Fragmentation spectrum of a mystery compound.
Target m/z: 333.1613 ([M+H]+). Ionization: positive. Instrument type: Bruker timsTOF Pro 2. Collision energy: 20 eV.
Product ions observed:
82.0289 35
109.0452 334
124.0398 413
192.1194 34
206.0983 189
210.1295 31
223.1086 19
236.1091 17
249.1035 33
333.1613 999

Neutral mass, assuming [M+H]+: 333.1613 - 1.0073 = 332.1540 Da.
Of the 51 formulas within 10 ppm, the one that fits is C18H21FN2O3 (+1.2 ppm, RDBE 9).
Explained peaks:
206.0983 C12H13FNO+, loss of C6H9NO2
192.1194 C12H15FN+, loss of C6H7NO3
124.0398 C6H6NO2+, loss of C12H16FNO
109.0452 C7H6F+, loss of C11H16N2O3; fluorobenzyl
82.0289 C4H4NO+, loss of C14H18FNO2
Here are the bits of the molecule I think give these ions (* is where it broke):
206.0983 *N(Cc1cccc(F)c1)CC1CCCO1
124.0398 *C(=O)c1c(C)noc1C
109.0452 *Cc1cccc(F)c1
Everything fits Cc1noc(C)c1C(=O)N(Cc1cccc(F)c1)CC1CCCO1, a C18H21FN2O3 molecule.
